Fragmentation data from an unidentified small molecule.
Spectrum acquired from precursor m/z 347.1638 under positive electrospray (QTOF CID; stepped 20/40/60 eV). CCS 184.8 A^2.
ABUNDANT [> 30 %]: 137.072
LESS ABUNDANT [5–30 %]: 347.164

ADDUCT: [M+H]+
NEUTRAL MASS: 346.1560
PRECURSOR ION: C18H24ClN4O+
FRAGMENTS: 137.072 C7H9N2O+
FORMULA: C18H23ClN4O
NAME: N-{[1-(4-chlorophenyl)pyrrolidin-3-yl]methyl}-1,3,5-trimethyl-1H-pyrazole-4-carboxamide
SMILES: Cc1nn(C)c(C)c1C(=O)NCC1CCN(c2ccc(Cl)cc2)C1
